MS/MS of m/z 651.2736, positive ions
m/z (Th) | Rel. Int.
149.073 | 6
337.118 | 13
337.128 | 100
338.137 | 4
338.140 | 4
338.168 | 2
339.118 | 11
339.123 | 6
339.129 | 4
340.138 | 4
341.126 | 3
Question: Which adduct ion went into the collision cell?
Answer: [2M+Na]+
Question: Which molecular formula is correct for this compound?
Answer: C13H22N4O3S
Question: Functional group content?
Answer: amide, sulfonamide, pyrazole
Question: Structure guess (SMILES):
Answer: CN(CC(=O)NC1CC1)S(=O)(=O)c1cn[nH]c1C(C)(C)C
Question: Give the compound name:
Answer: N-cyclopropyl-2-(N-methyl-5-tert-butyl-1H-pyrazole-4-sulfonamido)acetamide
Question: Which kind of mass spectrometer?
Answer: Bruker timsTOF Pro 2
Question: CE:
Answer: 60 eV
Question: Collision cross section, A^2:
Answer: 256.8
